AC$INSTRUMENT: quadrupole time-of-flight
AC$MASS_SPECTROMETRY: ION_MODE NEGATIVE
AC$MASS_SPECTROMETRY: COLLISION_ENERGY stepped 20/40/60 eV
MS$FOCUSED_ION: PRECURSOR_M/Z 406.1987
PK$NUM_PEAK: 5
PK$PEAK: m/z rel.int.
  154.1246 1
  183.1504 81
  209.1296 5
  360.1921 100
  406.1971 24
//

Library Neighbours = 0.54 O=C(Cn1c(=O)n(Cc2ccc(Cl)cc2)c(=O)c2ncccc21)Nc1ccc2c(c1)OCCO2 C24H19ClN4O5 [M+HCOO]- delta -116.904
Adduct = [M+HCOO]-
Neutral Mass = 361.2002
Formula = C19H27N3O4
Smiles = O=C(CC1CCCCC1)NCCNC(=O)NCc1ccc2c(c1)OCO2
